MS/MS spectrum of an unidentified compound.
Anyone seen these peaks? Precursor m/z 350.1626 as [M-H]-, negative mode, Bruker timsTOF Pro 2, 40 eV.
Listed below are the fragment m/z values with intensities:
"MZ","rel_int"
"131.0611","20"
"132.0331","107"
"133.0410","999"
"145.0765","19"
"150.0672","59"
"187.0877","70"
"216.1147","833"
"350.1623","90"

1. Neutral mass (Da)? 351.1695
2. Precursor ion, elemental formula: C19H20N5O2-
3. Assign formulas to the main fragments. 216.1147 C12H14N3O-, 187.0877 C11H11N2O-, 150.0672 C7H8N3O-, 133.0410 C7H5N2O-
4. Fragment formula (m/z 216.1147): C12H14N3O-
5. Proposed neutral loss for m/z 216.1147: C7H6N2O
6. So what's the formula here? C19H21N5O2
7. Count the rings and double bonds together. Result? 12
8. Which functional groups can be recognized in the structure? amide, benzene ring, piperidine, imidazole, pyrazole
9. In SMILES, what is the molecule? C1Cc2[nH]nc(C(=O)N3CCC(n4c(=O)[nH]c5ccccc54)CC3)c2C1
